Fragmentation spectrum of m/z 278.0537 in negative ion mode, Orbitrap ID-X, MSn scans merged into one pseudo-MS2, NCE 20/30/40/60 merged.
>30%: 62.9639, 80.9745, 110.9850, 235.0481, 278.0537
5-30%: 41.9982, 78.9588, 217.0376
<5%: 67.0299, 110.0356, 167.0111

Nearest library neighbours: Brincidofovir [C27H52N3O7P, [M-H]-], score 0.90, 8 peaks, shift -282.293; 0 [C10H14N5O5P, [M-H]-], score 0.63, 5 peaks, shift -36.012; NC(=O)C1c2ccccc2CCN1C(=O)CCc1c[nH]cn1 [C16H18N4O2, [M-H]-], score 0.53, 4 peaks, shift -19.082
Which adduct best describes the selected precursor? [M-H]-
How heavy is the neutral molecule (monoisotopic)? 279.0620
Which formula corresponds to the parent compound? C8H14N3O6P
Major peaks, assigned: 235.0481 C7H12N2O5P-; 217.0376 C7H10N2O4P-; 110.9850 CH4O4P-; 80.9745 H2O3P-; 62.9639 O2P-
Which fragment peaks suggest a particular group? 78.9588 = metaphosphate, 41.9982 = cyanate
Tentative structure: O=c1nc(N)ccn1CC(CO)OCP(=O)(O)O
What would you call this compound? Cidofovir
